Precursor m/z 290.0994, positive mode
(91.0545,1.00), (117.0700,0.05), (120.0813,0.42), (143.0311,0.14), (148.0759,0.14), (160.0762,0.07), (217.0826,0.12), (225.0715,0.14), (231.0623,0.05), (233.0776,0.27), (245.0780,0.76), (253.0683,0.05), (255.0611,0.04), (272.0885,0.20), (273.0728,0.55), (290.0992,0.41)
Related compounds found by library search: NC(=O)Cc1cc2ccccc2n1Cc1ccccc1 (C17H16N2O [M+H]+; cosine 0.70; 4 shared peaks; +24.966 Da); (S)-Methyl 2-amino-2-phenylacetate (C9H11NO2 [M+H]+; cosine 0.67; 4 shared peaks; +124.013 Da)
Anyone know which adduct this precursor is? [M+H-CH3OH]+
Monoisotopic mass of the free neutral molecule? 321.1176
Formula: C17H17F2NO3
Determine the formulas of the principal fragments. 273.0728 C16H11F2O2+; 272.0885 C16H12F2NO+; 143.0311 C7H5F2O+; 120.0813 C8H10N+; 91.0545 C7H7+
Unsaturation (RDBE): 9
Report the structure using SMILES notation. COCc1cccc(CNC(=O)COc2cc(F)cc(F)c2)c1
MS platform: Bruker timsTOF Pro 2
CE: 20 eV
CCS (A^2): 161.0
